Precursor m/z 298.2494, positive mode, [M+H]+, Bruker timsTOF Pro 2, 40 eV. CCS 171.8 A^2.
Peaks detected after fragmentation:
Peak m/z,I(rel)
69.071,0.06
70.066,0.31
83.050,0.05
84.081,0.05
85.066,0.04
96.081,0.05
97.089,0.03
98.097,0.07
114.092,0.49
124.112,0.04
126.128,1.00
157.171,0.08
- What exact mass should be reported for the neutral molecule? 297.2416
- Give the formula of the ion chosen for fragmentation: C16H32N3O2+
- Dominant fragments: 126.128 C8H16N+; 114.092 C6H12NO+; 70.066 C4H8N+
- Fragment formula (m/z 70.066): C4H8N+
- Loss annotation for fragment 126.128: C8H16N2O2
- Substructure-indicative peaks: 84.081 = tetrahydropyridinium (piperidine type)
- Which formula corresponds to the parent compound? C16H31N3O2
- What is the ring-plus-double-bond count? 3
- Which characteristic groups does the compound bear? amide, secondary amine, tertiary amine, piperidine
- Suggested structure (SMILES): CCN1CCC(N(C)C(=O)CNCC2CCCO2)C(C)C1
